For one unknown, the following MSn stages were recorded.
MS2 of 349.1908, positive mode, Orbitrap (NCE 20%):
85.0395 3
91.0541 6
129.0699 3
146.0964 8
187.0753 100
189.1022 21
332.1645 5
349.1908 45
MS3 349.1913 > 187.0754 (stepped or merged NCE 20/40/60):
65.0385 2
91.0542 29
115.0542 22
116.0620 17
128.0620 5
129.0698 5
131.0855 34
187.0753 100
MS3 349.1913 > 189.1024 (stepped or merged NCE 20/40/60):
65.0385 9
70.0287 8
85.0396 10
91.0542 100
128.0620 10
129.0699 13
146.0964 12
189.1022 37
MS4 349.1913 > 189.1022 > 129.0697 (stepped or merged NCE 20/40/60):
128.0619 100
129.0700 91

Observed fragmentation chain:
C22H25N2O2+ -(C10H14N2)-> C12H11O2+
C22H25N2O2+ -(C11H12O)-> C11H13N2O+ -(CH4N2O)-> C10H9+
Question: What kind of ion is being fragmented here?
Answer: [M+H]+
Question: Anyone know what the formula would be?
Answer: C22H24N2O2
Question: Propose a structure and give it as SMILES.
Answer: Cc1ccc(C)c2c(C)c(C(=O)N3CC(N)C(c4ccccc4)C3)oc12
